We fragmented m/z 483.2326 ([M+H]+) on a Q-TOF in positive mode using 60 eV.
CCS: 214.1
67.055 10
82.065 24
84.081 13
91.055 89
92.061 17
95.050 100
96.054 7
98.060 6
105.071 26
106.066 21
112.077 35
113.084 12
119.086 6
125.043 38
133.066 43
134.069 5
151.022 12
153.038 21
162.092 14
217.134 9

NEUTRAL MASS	482.2239
FORMULA	C27H34N2O4S
PRECURSOR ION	C27H35N2O4S+
FRAGMENTS	133.066 C9H9O+; 95.050 C6H7O+; 91.055 C7H7+
RDBE	12
SMILES	Cc1ccc(C)c(S(=O)(=O)C2(C(=O)N3CCC(C(=O)NCc4ccccc4)CC3)CCCC2)c1
